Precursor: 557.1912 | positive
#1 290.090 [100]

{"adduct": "[2M+Na]+", "neutral_mass": "267.1008", "formula": "C15H13N3O2", "fragments": "290.090 C15H13N3NaO2+", "instrument": "Bruker timsTOF Pro 2", "collision_energy": "40 eV", "ccs": "244.4"}
